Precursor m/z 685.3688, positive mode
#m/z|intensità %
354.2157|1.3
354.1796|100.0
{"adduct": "[2M+Na]+", "formula": "C18H25N3O3", "instrument": "Bruker timsTOF Pro 2", "collision_energy": "20 eV", "ccs": "254.7"}
